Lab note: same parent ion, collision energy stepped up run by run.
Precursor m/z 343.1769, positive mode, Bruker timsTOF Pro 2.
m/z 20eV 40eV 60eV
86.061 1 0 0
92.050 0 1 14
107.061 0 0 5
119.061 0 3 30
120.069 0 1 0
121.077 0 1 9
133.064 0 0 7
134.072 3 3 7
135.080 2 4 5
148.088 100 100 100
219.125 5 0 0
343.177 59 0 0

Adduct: [M+H]+
Fragments: 148.088 C8H10N3+, 119.061 C7H7N2+, 92.050 C6H6N+
Formula: C18H22N4O3
Smiles: COc1ccccc1OCCNC(=O)CN1CCc2cncnc2C1
